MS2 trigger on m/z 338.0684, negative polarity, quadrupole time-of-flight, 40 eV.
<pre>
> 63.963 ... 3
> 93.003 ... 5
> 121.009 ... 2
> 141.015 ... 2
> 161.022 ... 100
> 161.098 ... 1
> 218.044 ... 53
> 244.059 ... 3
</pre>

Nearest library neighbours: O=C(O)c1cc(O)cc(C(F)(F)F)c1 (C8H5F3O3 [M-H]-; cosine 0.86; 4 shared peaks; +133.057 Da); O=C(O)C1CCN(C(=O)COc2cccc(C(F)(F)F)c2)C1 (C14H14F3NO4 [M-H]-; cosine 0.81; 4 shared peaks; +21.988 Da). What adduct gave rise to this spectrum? [M-H]-. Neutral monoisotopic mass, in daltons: 339.0752. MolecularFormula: C13H16F3NO4S. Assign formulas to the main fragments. 244.059 C11H9F3NO2-, 218.044 C9H7F3NO2-, 161.022 C7H4F3O-, 93.003 C2H5O2S-. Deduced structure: CCS(=O)(=O)CCN(C)C(=O)c1ccc(C(F)(F)F)cc1O.
